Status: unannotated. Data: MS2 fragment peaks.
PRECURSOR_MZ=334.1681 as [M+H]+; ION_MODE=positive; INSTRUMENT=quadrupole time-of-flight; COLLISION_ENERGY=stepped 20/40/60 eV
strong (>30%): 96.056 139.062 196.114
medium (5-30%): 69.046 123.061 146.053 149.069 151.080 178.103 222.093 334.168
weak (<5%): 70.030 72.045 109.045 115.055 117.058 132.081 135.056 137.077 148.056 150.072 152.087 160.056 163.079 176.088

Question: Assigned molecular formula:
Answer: C16H20FN5O2
Question: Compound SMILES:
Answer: Cc1cc(C2CN(C(=O)NCc3ncn(C)n3)CCO2)ccc1F
